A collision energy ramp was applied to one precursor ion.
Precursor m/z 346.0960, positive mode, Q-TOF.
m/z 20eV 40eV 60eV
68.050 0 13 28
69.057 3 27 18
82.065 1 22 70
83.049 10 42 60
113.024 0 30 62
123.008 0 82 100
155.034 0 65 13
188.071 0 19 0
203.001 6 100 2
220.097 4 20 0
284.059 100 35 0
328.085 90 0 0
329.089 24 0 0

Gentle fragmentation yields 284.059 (C12H14NO5S+) as the main ion, while stronger fragmentation makes 123.008 (C6H3O3+) the main ion.
1. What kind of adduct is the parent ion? [M+H]+
2. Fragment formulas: 328.085 C14H18NO6S+, 284.059 C12H14NO5S+, 203.001 C7H7O5S+, 123.008 C6H3O3+, 83.049 C5H7O+, 82.065 C5H8N+, 69.057 C4H7N+, 68.050 C4H6N+
3. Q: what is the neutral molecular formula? C14H19NO7S
4. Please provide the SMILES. COC(=O)c1cc(S(=O)(=O)N2CCC(CC(=O)O)CC2)oc1C
